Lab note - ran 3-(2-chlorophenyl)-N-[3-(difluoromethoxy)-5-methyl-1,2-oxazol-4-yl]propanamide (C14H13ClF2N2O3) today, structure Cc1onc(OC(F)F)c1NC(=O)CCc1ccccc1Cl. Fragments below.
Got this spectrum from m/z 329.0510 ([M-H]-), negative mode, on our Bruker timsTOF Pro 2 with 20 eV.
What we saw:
123.020 5 C5H3N2O2-
190.044 4
207.022 100
234.033 12 C12H9ClNO2-
279.055 5 C13H12ClN2O3-
329.052 19 C14H12ClF2N2O3-
